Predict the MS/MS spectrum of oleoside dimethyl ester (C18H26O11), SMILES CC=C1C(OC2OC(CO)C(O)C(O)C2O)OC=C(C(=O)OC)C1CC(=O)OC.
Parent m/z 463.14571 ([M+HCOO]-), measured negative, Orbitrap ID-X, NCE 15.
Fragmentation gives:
strong (>30%): 44.99779 255.08626
medium (5-30%): 153.05548 185.04498 463.14514
weak (<5%): 101.02400 417.13828
